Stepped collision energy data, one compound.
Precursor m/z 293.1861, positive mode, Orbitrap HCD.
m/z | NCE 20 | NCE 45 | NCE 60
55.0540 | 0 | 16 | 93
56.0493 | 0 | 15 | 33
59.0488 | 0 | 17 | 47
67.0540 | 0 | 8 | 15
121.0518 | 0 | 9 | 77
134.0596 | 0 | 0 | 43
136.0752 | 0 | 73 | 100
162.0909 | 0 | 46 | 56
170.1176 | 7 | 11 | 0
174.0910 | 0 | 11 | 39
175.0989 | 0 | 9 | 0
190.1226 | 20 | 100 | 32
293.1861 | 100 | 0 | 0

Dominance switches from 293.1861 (C16H25N2O3+) to 136.0752 (C8H10NO+) across the collision energy range.
What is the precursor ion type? [M+H]+
Formula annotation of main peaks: 190.1226 C12H16NO+, 174.0910 C11H12NO+, 170.1176 C9H16NO2+, 162.0909 C10H12NO+, 136.0752 C8H10NO+, 134.0596 C8H8NO+, 121.0518 C7H7NO+, 67.0540 C5H7+
What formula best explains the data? C16H24N2O3
Which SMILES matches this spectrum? COc1ccccc1N1CCC(NC(=O)C(C)OC)CC1
